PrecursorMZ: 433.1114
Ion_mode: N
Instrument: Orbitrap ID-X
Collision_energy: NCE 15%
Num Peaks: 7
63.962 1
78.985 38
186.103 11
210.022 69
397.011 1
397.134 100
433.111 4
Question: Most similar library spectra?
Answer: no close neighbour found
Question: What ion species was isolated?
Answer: [M+Cl]-
Question: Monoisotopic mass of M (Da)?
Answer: 398.1413
Question: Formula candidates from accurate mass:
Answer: C19H30Cl2F2S (+1.7 ppm), C18H29Cl2FO4 (-1.7 ppm), C20H22N4O3S (+1.9 ppm), C17H21ClF2N6O (-3.4 ppm), C17H20F2N4O5 (+4.6 ppm); 76 CHNOPSFCl formulas within 5 ppm
Question: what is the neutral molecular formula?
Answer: C20H22N4O3S
Question: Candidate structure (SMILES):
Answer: Cc1nn(C)c(NC(=O)Nc2ccc(CS(C)(=O)=O)cc2)c1-c1ccccc1
